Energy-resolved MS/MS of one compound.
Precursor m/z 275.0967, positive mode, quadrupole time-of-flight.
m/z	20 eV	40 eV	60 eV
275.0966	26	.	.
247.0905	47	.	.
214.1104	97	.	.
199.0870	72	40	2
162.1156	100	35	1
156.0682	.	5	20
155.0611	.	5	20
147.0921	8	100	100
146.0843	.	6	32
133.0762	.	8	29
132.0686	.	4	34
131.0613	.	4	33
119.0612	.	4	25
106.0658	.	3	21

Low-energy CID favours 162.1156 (C10H14N2+), whereas high-energy CID favours 147.0921 (C9H11N2+).
Adduct: [M+H]+
Formula: C13H14N4OS
Smiles: C(=O)(c1csnn1)N1CCN(CC)c2ccccc21
